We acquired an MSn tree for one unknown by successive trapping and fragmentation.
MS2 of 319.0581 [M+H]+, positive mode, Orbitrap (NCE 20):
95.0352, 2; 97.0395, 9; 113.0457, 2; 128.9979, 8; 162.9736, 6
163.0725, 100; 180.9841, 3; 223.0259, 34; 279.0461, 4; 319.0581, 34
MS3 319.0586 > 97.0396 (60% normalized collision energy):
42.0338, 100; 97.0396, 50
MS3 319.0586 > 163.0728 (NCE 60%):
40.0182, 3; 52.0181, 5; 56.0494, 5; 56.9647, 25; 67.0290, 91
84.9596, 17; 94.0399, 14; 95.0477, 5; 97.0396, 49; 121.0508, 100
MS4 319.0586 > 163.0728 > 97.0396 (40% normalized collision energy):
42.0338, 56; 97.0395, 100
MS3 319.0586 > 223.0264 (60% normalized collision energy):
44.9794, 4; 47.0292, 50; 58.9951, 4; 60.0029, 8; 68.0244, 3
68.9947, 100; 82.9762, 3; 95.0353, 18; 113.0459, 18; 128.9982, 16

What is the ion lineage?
C10H10F3N6OS+ -(C4H4N2O)-> C6H6F3N4S+
So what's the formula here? C10H9F3N6OS. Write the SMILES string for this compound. CC(SC(F)(F)F)C(=O)Nc1ncnn1-c1ncccn1. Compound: N-[1-(pyrimidin-2-yl)-1H-1,2,4-triazol-5-yl]-2-[(trifluoromethyl)sulfanyl]propanamide.
